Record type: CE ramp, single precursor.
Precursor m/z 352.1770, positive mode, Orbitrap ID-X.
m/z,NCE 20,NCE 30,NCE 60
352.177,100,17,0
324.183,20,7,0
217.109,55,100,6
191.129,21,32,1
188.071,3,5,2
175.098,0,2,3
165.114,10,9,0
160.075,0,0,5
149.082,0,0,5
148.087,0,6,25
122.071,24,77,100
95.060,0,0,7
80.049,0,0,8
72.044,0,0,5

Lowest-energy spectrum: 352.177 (C19H22N5O2+) on top. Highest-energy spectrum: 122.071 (C6H8N3+) on top.
adduct: [M+H]+
formula: C19H21N5O2
smiles: Cc1cccc(N2C(=O)CC(N3CCN(c4ncccn4)CC3)C2=O)c1
name: 1-(3-methylphenyl)-3-[4-(2-pyrimidinyl)-1-piperazinyl]-2,5-pyrrolidinedione
